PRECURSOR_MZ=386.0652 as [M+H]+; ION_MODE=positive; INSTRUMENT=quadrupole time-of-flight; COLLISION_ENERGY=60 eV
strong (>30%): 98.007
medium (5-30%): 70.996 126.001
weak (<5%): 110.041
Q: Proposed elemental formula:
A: C15H16FN3O4S2
Q: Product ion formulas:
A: 126.001 C5H4NOS+; 110.041 C6H5FN+
Q: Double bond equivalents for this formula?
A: 9
Q: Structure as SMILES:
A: N1(S(=O)(=O)c2ccc(F)c(NC(=O)Cc3cscn3)c2)CCOCC1
Q: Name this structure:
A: N-[2-fluoro-5-(morpholine-4-sulfonyl)phenyl]-2-(1,3-thiazol-4-yl)acetamide
